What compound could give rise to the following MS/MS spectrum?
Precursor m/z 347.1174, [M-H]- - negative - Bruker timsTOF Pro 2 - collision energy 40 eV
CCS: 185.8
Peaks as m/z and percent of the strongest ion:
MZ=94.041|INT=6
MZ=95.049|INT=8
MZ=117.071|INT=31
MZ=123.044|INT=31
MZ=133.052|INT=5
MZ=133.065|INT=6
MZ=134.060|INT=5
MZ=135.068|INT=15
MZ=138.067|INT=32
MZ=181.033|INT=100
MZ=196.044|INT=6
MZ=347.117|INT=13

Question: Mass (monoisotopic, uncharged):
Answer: 348.1256
Question: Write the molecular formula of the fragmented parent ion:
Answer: C16H19N4O3S-
Question: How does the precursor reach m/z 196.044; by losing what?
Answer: C7H9N3O
Question: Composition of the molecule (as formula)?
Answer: C16H20N4O3S
Question: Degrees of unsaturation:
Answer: 9
Question: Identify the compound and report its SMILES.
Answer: COC1CN(S(=O)(=O)c2ccc(C3CC3)cc2)CC1c1c[nH]nn1
